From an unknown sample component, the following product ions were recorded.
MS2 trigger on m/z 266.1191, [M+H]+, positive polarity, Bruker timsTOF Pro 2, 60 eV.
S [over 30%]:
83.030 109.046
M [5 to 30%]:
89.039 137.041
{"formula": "C14H16FNO3", "smiles": "Cc1ccc(C(=O)N(CC(=O)O)CC2CC2)cc1F"}
